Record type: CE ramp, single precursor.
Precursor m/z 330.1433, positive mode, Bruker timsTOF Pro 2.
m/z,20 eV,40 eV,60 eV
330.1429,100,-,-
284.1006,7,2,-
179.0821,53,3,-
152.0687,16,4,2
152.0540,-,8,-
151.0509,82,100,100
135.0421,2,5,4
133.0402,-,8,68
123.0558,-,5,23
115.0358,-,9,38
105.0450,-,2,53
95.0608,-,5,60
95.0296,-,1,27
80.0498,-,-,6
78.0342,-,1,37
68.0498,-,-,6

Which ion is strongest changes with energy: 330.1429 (C15H19F3N3O2+) at the low end, 151.0509 (C7H7N2O2+) at the high end.
- Ion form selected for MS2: [M+H]+
- What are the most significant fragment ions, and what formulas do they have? 179.0821 C9H11N2O2+; 152.0687 C6H9F3N+; 151.0509 C7H7N2O2+; 133.0402 C7H5N2O+; 123.0558 C6H7N2O+; 115.0358 C6H5F2+; 105.0450 C6H5N2+; 95.0608 C5H7N2+
- State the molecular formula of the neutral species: C15H18F3N3O2
- Enter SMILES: C1(C(F)(F)F)C2CN(C(=O)Nc3cc(C)cnc3OCC)CC21
- State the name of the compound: (1R,5S,6R)-N-(2-ethoxy-5-methylpyridin-3-yl)-6-(trifluoromethyl)-3-azabicyclo[3.1.0]hexane-3-carboxamide
